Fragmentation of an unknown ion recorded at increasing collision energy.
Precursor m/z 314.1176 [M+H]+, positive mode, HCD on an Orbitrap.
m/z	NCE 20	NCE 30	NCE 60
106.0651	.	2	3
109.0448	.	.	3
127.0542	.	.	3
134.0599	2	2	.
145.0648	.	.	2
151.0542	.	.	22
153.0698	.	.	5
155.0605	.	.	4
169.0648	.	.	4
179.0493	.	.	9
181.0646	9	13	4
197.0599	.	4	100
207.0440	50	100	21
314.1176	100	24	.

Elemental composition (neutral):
C21H15NO2
Deduced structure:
Cc1ccc(NC(=O)c2cccc3c2-c2ccccc2C3=O)cc1
Compound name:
n-(4-methylphenyl)-9-oxo-9h-fluorene-4-carboxamide
